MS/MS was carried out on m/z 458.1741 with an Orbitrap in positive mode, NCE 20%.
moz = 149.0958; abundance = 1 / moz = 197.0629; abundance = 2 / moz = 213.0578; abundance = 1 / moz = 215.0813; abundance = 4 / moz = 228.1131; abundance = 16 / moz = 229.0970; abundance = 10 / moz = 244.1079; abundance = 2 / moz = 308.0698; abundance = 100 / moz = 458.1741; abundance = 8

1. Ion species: [M+H]+
2. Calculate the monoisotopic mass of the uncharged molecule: 457.1671
3. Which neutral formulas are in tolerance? C20H31ClF3NO3S (+0.6 ppm), C23H27N3O5S (-0.7 ppm), C18H33ClF5NS2 (+1.1 ppm); 116 CHNOPSFCl formulas within 5 ppm
4. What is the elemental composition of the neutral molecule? C23H27N3O5S
5. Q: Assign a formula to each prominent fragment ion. 308.0698 C13H14N3O4S+, 229.0970 C13H13N2O2+, 228.1131 C13H14N3O+, 215.0813 C12H11N2O2+
6. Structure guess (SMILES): COc1ccc(-c2ccc(=O)n(CCNS(=O)(=O)c3cc(C)c(OC)c(C)c3C)n2)cc1
